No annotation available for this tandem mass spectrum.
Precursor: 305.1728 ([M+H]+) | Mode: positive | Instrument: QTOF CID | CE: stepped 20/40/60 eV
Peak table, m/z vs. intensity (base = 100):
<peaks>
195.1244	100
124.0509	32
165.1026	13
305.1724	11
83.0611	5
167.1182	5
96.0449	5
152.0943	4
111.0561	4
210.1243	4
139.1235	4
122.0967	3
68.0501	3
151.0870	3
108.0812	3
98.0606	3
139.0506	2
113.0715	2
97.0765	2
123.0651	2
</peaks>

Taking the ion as [M+H]+, the neutral mass is 305.1728 - 1.0073 = 304.1655 Da.
We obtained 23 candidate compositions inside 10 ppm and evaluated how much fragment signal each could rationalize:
C11H21FN6O3 -1.3 ppm, 99%
C14H20N6O2 +2.5 ppm, 99%
C12H25N4O3P -3.0 ppm, 99%
C11H24N6O2S -8.6 ppm, 99%
Coverage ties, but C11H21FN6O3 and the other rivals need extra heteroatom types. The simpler C14H20N6O2 is right (+2.5 ppm; RDBE 8).
Reading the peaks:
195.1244 C9H15N4O+, loss of C5H6N2O
167.1182 C9H15N2O+, loss of C5H6N4O
165.1026 C9H13N2O+, loss of C5H8N4O
124.0509 C5H6N3O+, loss of C9H15N3O
83.0611 C4H7N2+, loss of C10H14N4O2
Fragment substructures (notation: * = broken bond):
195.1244 *C(NC(=O)c1nnn(C)c1C)C(C)C
167.1182 *C(c1nc(C2CC2)no1)C(C)C
165.1026 *C(c1nc(C2CC2)no1)C(C)C
124.0509 *C(=O)c1nnn(C)c1C
Top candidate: N-[1-(3-cyclopropyl-1,2,4-oxadiazol-5-yl)-2-methylpropyl]-1,5-dimethyl-1H-1,2,3-triazole-4-carboxamide, C14H20N6O2, SMILES Cc1c(C(=O)NC(c2nc(C3CC3)no2)C(C)C)nnn1C
